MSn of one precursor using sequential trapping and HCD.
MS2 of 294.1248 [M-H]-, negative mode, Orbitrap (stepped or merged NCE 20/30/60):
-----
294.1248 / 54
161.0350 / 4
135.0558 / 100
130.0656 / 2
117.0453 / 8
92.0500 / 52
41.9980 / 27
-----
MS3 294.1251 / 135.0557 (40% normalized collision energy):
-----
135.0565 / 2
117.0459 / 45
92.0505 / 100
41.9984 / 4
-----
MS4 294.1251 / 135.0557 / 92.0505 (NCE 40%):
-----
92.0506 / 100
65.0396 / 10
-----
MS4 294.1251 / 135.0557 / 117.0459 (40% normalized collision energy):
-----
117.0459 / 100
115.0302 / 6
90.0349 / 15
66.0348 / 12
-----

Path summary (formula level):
C17H16N3O2-, minus C10H9NO gives C7H7N2O-, minus CHNO gives C6H6N-
C17H16N3O2-, minus C10H9NO gives C7H7N2O-, minus H2O gives C7H5N2-
FORMULA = C17H17N3O2
SMILES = NC(=O)c1ccc(NC(=O)N2CCc3ccccc3C2)cc1
